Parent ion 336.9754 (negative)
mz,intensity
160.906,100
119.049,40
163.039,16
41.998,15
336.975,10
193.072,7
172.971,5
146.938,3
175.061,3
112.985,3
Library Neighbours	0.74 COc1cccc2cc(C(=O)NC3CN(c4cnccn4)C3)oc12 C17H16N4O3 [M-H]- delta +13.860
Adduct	[M-H]-
Formula	C12H11BrN4OS
Fragments	175.061 C8H7N4O-; 160.906 C4H2BrS-; 41.998 CNO-
Diagnostic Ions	41.998 = cyanate
Smiles	O=C(NC1CN(c2cnccn2)C1)c1cc(Br)cs1
Instrument	Orbitrap ID-X
Collision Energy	NCE 20%
